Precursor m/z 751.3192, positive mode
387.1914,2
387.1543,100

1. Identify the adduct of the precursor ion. [2M+Na]+
2. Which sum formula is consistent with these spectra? C19H20N6O2
3. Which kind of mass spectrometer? Bruker timsTOF Pro 2
4. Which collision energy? 20 eV
5. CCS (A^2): 275.3
